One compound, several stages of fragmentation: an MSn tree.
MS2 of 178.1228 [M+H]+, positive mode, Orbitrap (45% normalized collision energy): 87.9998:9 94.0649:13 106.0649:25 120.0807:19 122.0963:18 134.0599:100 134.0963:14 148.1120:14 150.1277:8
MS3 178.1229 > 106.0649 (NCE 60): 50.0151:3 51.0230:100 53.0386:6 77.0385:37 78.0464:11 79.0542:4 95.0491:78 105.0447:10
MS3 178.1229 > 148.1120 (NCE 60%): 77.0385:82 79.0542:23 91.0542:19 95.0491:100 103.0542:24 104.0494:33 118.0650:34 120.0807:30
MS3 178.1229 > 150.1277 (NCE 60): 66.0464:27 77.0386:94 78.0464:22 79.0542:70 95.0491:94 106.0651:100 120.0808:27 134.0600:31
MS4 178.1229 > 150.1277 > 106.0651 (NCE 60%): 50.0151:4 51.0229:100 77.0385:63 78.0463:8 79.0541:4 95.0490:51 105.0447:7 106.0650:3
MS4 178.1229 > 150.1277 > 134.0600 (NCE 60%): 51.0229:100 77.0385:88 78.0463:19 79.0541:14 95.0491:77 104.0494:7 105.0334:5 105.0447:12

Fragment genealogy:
C11H16NO+ -(C4H8O)-> C7H8N+
C11H16NO+ -(CH2O)-> C10H14N+
C11H16NO+ -(CO)-> C10H16N+ -(C3H8)-> C7H8N+
Q: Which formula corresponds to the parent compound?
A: C11H15NO
Q: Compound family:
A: Benzenoids > Benzene and substituted derivatives > Benzoyl derivatives
Q: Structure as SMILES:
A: C(=O)c1ccc(N(CC)CC)cc1
Q: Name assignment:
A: 4-(Diethylamino)benzaldehyde
